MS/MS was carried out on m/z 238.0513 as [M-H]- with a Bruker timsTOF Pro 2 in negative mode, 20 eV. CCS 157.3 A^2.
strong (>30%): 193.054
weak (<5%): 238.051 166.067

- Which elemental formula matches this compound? C14H9NO3
- Precursor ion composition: C14H8NO3-
- Formula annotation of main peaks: 193.054 C13H7NO-
- Can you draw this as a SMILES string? c12cc(C(=O)O)ccc1noc2-c1ccccc1
